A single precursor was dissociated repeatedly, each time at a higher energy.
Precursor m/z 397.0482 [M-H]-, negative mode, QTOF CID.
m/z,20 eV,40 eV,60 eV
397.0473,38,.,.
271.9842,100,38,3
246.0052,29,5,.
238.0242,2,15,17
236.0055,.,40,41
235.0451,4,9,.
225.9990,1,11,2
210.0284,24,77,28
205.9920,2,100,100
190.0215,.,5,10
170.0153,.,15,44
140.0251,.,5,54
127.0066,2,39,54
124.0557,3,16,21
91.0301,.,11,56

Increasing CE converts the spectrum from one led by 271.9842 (C10H2ClF3N3O-) to one led by 205.9920 (C9H2ClFN3-).
Q: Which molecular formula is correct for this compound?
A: C17H11ClF4N4O
Q: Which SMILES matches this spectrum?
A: Cc1cc(F)cc(NC(=O)c2cnn(-c3ncccc3Cl)c2C(F)(F)F)c1
Q: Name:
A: 1-(3-chloropyridin-2-yl)-N-(3-fluoro-5-methylphenyl)-5-(trifluoromethyl)-1H-pyrazole-4-carboxamide
